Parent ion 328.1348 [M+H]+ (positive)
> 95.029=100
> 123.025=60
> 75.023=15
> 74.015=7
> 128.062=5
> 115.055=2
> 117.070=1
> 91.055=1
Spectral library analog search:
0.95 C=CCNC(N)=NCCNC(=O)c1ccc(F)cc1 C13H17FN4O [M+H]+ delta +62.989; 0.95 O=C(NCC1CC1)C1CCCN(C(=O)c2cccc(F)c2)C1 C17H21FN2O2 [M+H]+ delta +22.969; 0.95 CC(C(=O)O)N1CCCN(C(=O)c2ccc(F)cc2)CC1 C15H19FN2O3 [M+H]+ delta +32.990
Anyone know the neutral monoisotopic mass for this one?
327.1271
Suggest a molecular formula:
C19H18FNO3
Which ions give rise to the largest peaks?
123.025 C7H4FO+; 95.029 C6H4F+; 75.023 C6H3+
Can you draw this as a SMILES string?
O=C(O)c1ccccc1C1CCN(C(=O)c2ccc(F)cc2)CC1
MS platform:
Bruker timsTOF Pro 2
Which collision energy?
60 eV
Collision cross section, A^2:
177.1
